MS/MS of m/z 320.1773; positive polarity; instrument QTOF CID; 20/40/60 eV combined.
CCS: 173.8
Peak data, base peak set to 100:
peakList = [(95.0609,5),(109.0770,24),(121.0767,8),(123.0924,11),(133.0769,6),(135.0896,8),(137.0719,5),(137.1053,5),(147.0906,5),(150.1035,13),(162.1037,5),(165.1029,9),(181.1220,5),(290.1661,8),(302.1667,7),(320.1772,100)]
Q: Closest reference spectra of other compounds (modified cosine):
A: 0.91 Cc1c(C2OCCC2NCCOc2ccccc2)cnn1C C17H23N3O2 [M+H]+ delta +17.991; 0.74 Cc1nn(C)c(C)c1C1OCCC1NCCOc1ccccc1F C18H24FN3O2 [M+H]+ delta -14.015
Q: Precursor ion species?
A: [M+H]+
Q: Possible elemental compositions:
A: C17H22FN3O2 (+1.3 ppm), C12H25F4N3S (-1.6 ppm), C15H27FNO3P (-3.9 ppm); 21 CHNOPSFCl formulas within 10 ppm
Q: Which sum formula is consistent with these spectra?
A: C17H22FN3O2
Q: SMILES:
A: n1(C)ncc(C2OCCC2NCCOc2cccc(F)c2)c1C
